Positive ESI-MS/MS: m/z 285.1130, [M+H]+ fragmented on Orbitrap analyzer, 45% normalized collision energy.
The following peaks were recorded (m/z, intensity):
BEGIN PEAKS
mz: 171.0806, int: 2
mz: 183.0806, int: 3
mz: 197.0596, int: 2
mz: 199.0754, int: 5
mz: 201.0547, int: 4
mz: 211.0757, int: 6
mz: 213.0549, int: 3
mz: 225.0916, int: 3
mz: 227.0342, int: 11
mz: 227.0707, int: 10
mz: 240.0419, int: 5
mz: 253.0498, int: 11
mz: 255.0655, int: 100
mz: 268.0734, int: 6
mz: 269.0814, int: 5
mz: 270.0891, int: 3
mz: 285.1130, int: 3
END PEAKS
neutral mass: 284.1049
fragments: 269.0814 C16H13O4+, 268.0734 C16H12O4+, 255.0655 C15H11O4+, 227.0707 C14H11O3+, 211.0757 C14H11O2+
neutral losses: C3H6O2 (C3H6O2 (methyl acetate or propionic acid)) to 211.0757
formula: C17H16O4
rdbe: 10
groups: methoxy, benzene ring, furan
name: Benahorin
smiles: C=CC(C)(C)c1c2ccoc2c(OC)c2oc(=O)ccc12
reported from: Ruta pinnata
